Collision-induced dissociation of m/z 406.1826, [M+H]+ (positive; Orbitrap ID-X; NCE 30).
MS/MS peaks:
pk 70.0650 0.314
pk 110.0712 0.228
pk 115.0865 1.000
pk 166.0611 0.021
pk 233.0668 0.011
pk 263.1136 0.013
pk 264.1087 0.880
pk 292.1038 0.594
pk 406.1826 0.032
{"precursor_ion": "C17H24N7O5+", "formula": "C17H23N7O5", "groups": "amide, imide, urea, pyrrolidine, imidazole", "smiles": "CN1C(=O)CC(C(=O)NC(Cc2cnc[nH]2)C(=O)N2CCCC2C(N)=O)NC1=O", "name": "Taltirelin"}
